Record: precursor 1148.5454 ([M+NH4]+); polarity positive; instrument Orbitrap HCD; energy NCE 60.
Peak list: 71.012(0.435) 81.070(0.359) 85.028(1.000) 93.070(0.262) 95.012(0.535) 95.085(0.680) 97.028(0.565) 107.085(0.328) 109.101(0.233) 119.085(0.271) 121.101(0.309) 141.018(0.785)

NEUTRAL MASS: 1130.5145
PRECURSOR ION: C54H86NO25+
FRAGMENTS: 121.101 C9H13+; 119.085 C9H11+; 107.085 C8H11+; 97.028 C5H5O2+; 95.012 C5H3O2+; 85.028 C4H5O2+; 81.070 C6H9+; 71.012 C3H3O2+
FORMULA: C54H82O25
RDBE: 14
CLASS: Prenol lipids / Terpene glycosides
GROUPS: carboxylic acid; alcohol; glycoside
SMILES: CC1OC(OC2C(OC3C(OC4C(OC5CCC6(C)C(CCC7(C)C6CC=C6C8CC(C)(C(=O)O)CCC8(C)CCC67C)C5(C)C)OC(C(=O)O)C(O)C4O)OC(C(=O)O)C(O)C3O)OC(C(=O)O)C(O)C2O)C(O)C(O)C1O
